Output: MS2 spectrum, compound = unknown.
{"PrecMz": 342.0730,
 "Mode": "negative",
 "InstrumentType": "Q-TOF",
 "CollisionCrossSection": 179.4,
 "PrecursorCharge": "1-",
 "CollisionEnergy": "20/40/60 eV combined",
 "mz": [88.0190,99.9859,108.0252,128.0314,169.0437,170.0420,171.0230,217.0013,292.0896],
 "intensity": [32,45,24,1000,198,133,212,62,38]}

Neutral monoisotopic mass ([M-H]-): 342.0730 + 1.0073 = 343.0803 Da
Mass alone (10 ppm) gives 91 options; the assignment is C14H15F2N3O3S, error +0.2 ppm, RDBE 8.
Fragment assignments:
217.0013 C8H5F2NO2S-, loss of C6H9N2O
171.0230 C6H7N2O2S-, loss of C8H7F2NO
170.0420 C8H6F2NO-, loss of C6H8N2O2S
169.0437 C7H9N2OS-, loss of C7H5F2NO2
128.0314 C6H4F2N-, loss of C8H10N2O3S
Assign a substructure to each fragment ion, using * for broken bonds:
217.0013 *S(=O)CC(=O)Nc1ccc(F)c(F)c1
171.0230 *S(=O)Cc1nc(C(C)C)no1
170.0420 *CC(=O)Nc1ccc(F)c(F)c1
128.0314 *Nc1ccc(F)c(F)c1
Solution: N-(3,4-difluorophenyl)-2-{[3-(propan-2-yl)-1,2,4-oxadiazol-5-yl]methanesulfinyl}acetamide (C14H15F2N3O3S), SMILES CC(C)c1noc(CS(=O)CC(=O)Nc2ccc(F)c(F)c2)n1.
